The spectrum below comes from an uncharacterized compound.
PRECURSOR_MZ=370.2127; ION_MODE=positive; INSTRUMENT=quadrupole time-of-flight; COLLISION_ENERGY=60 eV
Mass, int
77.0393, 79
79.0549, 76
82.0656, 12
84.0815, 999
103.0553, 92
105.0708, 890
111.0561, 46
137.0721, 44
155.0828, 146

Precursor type [M+H]+; M(neutral) = 370.2127 - 1.0073 = 369.2054 Da.
Of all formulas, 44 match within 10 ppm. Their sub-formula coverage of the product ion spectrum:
C21H27N3O3 +0.5 ppm, 100%
C14H27N9OS -1.4 ppm, 100%
C18H28FN3O4 -2.6 ppm, 100%
C16H28ClN7O +2.8 ppm, 100%
C15H28N7O2P +3.3 ppm, 100%
Tie-break: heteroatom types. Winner C21H27N3O3 (+0.5 ppm, RDBE 10); runner-up C14H27N9OS needs more element kinds.
Annotated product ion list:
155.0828 C7H11N2O2+, loss of C14H17NO
105.0708 C8H9+, loss of C13H19N3O3
103.0553 C8H7+, loss of C13H21N3O3
84.0815 C5H10N+, loss of C16H18N2O3; tetrahydropyridinium (piperidine type)
77.0393 C6H5+, loss of C15H23N3O3; phenyl
Each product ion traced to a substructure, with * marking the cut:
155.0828 *c1nnc(C2CCOCC2)o1
105.0708 *C(C)c1ccccc1
103.0553 *C(C)c1ccccc1
84.0815 *C1CCCCN1*
The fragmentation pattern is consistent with CC(C(=O)N1CCCCC1c1nnc(C2CCOCC2)o1)c1ccccc1, formula C21H27N3O3.
